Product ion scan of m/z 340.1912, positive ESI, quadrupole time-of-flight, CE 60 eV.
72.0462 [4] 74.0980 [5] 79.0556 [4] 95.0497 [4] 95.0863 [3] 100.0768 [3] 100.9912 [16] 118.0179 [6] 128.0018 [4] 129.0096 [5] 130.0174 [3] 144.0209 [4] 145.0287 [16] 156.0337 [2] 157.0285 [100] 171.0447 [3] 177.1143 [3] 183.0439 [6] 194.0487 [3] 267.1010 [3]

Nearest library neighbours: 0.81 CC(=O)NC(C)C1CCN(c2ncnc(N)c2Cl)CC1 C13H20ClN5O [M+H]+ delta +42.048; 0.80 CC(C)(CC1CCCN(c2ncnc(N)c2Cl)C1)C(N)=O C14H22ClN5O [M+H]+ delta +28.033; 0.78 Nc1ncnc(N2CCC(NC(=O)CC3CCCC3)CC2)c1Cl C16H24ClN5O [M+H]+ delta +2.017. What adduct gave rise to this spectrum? [M+H]+. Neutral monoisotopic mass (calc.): 339.1826. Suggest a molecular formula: C16H26ClN5O. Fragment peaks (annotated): 183.0439 C7H8ClN4+; 157.0285 C5H6ClN4+; 145.0287 C4H6ClN4+; 79.0556 C6H7+; 74.0980 C4H12N+. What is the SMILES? CCN(CC)C(=O)CCC1CCN(c2ncnc(N)c2Cl)CC1.
